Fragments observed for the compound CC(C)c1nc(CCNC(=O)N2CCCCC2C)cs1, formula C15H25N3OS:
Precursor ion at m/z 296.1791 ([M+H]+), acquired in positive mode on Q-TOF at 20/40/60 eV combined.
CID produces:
strong (>30%): 154.0693 [C8H12NS+] 197.0752 [C9H13N2OS+]
medium (5-30%): 98.0972 [C6H12N+] 100.1128 [C6H14N+] 126.0922 [C7H12NO+] 138.0380 [C7H8NS+] 139.0457 [C7H9NS+] 199.0720
weak (<5%): 83.0859 [C6H11+] 85.0109 296.1795 [C15H26N3OS+]
